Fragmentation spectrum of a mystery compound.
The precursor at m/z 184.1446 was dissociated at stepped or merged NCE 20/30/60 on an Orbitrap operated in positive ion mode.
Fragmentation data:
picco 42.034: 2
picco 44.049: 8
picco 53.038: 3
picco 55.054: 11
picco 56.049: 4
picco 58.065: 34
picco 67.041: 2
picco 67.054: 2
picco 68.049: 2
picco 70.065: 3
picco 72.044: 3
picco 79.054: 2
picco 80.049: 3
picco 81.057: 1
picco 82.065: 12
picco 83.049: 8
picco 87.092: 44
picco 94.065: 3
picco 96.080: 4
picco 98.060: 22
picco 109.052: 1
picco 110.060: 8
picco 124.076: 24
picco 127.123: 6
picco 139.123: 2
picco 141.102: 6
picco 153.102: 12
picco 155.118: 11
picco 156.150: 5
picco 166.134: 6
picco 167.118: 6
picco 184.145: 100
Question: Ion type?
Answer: [M+H]+
Question: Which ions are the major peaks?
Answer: 153.102 C8H13N2O+, 124.076 C7H10NO+, 98.060 C5H8NO+, 87.092 C4H11N2+, 58.065 C3H8N+
Question: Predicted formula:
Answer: C9H17N3O
Question: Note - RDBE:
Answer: 3
Question: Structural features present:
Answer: lactam, secondary amine, tertiary amine, piperidine, piperazine
Question: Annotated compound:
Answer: 1-methyl-1,4,9-triazaspiro[5.5]undecan-5-one
Question: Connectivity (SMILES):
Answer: CN1CCNC(=O)C12CCNCC2
